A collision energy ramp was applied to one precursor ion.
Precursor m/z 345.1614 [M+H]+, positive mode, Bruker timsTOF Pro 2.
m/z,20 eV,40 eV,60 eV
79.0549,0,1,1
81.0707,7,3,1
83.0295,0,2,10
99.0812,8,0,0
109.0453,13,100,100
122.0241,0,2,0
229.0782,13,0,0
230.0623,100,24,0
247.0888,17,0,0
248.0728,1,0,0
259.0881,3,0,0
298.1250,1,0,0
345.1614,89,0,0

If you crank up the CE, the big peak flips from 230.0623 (C13H9FNO2+) to 109.0453 (C7H6F+).
1. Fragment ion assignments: 247.0888 C13H12FN2O2+; 230.0623 C13H9FNO2+; 229.0782 C13H10FN2O+; 109.0453 C7H6F+
2. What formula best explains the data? C19H21FN2O3
3. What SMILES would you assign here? O=C(NC1CCCOCC1)c1cccnc1OCc1ccccc1F
4. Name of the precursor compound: 2-[(2-fluorophenyl)methoxy]-N-(oxepan-4-yl)pyridine-3-carboxamide
